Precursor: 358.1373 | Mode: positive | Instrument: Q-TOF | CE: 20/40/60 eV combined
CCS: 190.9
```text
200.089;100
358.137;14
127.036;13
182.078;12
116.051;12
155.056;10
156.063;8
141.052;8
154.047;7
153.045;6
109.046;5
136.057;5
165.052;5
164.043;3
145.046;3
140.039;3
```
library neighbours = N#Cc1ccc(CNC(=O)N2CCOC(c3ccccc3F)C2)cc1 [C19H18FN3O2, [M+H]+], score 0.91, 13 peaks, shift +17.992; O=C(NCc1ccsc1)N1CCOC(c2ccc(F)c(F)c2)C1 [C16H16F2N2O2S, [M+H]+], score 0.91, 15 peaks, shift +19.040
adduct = [M+H]+
candidate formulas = C19H17F2N3O2 (+3.2 ppm), C10H21ClFN7O4 (-7.7 ppm), C11H19N9O3S (-8.8 ppm); 76 CHNOPSFCl formulas within 10 ppm
formula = C19H17F2N3O2
smiles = O=C(NCc1ccc(C#N)cc1)N1CCOC(c2ccc(F)c(F)c2)C1
name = N-[(4-cyanophenyl)methyl]-2-(3,4-difluorophenyl)morpholine-4-carboxamide
